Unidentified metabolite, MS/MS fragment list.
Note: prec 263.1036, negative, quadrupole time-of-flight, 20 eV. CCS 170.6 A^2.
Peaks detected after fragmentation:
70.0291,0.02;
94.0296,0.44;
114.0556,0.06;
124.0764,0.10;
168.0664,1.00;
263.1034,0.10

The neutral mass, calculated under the [M-H]- assumption, is 263.1036 + 1.0073 = 264.1109 Da.
Elemental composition C13H16N2O4 (-0.5 ppm, RDBE 7), picked from 18 formulas within 10 ppm.
Identify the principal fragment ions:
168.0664 C8H10NO3-, loss of C5H5NO
124.0764 C7H10NO-, loss of C6H5NO3
114.0556 C5H8NO2-, loss of C8H7NO2
94.0296 C5H4NO-, loss of C8H11NO3
Putative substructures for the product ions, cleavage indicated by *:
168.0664 *CCC(=O)N1CCC(C(=O)O)C1
124.0764 *CCn1ccccc1=O
114.0556 *N1CCC(C(=O)O)C1
94.0296 *n1ccccc1=O
Correct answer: O=C(O)C1CCN(C(=O)CCn2ccccc2=O)C1 with formula C13H16N2O4
